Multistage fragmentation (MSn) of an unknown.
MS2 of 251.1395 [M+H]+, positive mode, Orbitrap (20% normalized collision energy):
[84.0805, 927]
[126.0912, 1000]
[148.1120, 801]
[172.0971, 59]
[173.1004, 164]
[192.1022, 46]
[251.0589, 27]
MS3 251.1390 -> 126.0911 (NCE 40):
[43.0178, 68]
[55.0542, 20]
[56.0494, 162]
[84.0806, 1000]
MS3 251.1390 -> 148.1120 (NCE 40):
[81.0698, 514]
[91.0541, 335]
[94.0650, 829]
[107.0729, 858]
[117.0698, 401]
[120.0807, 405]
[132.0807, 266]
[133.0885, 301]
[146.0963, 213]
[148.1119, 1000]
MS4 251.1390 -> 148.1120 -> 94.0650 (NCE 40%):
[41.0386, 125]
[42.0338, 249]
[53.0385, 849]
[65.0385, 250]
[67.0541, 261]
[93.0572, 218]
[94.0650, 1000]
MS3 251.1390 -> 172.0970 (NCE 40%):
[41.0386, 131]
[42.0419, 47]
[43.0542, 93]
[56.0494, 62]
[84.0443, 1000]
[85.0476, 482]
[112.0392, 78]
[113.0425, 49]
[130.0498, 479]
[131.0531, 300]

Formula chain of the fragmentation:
C13H19N2O3+ -(C6H7NO2)-> C7H12NO+
C13H19N2O3+ -(C3H5NO3)-> C10H14N+ -(C4H6)-> C6H8N+
Formula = C13H18N2O3
Smiles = CC(=O)N1CCCCC1c1ccc(C(=O)O)n1C
